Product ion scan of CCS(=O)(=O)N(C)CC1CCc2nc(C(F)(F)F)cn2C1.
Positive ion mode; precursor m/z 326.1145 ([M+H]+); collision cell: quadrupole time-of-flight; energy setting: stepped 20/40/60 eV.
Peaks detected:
- major (above 30% of base peak): 189.0640 [C8H8F3N2+]; 326.1163 [C12H19F3N3O2S+]
- moderate (5-30%): 150.0404; 169.0576 [C8H7F2N2+]
- minor (below 5%): 84.0809 [C5H10N+]; 130.0342; 163.0481 [C6H6F3N2+]; 175.0485 [C7H6F3N2+]; 203.0797 [C9H10F3N2+]; 204.0826; 306.1088 [C12H18F2N3O2S+]
Ion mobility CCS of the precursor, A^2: 163.2
